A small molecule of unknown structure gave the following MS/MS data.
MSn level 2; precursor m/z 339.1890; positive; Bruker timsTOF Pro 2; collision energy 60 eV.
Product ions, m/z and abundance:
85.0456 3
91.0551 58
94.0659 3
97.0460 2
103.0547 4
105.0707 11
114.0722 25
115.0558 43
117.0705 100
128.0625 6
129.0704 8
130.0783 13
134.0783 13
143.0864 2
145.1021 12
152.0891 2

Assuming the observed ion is [M+H]+, M is 339.1890 - 1.0073 = 338.1817 Da.
Candidate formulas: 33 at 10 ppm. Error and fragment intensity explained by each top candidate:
C10H23FN8O4 -2.7 ppm, 96%
C18H24F2N2O2 +3.4 ppm, 100%
C11H21F3N8O +7.9 ppm, 96%
C18H24F2N2O2 accounts for the largest share of fragment intensity and is selected (+3.4 ppm, RDBE 7).
Explaining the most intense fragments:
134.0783 C6H10F2N+, loss of C12H15NO2
129.0704 C10H9+, loss of C8H16F2N2O2
117.0705 C6H10FO+, loss of C12H15FN2O
115.0558 C6H8FO+, loss of C12H17FN2O
114.0722 C6H9FN+, loss of C12H16FNO2
105.0707 C5H10FO+, loss of C13H15FN2O
91.0551 C4H8FO+, loss of C14H17FN2O
Record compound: N-[1-(3-cyclopropylphenyl)ethyl]-4-(difluoromethyl)-4-hydroxypiperidine-1-carboxamide [C18H24F2N2O2] O=C(NC(C)c1cccc(C2CC2)c1)N1CCC(O)(C(F)F)CC1
